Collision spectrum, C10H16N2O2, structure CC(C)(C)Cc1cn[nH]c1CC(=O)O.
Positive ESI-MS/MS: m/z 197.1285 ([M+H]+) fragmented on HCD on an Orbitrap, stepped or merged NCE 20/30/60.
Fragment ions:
{"peak_list": [[42.0337,2],[54.0336,5],[66.0335,7],[68.0491,10],[95.0601,100],[109.0758,22],[151.1230,58],[169.1337,7],[197.1285,19]]}
